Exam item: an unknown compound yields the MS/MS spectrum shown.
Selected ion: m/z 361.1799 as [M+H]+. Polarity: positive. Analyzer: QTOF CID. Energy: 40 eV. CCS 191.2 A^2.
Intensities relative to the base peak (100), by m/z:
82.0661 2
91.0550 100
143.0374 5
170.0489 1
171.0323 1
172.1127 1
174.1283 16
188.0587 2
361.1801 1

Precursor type [M+H]+; M(neutral) = 361.1799 - 1.0073 = 360.1726 Da.
Neutral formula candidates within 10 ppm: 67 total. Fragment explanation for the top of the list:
C14H22F2N6O3 +1.3 ppm, 100%
C17H24N6OS -1.7 ppm, 100%
C11H23F3N6O4 -1.8 ppm, 100%
C19H25ClN4O +2.6 ppm, 100%
Fragment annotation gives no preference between C19H25ClN4O and C14H22F2N6O3; C19H25ClN4O is the formula (+2.6 ppm, RDBE 9).
The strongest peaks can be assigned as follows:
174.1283 C12H16N+, loss of C7H10ClN3O
143.0374 C6H8ClN2+, loss of C13H18N2O
91.0550 C7H7+, loss of C12H19ClN4O; benzyl/tropylium
Possible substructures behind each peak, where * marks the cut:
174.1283 *C1CCN(Cc2ccccc2)CC1
143.0374 *Cn1nc(C)c(Cl)c1C
91.0550 *Cc1ccccc1
The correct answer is N-(1-benzylpiperidin-4-yl)-2-(4-chloro-3,5-dimethyl-1H-pyrazol-1-yl)acetamide, C19H25ClN4O, SMILES c1ccccc1CN1CCC(NC(=O)Cn2nc(C)c(Cl)c2C)CC1.
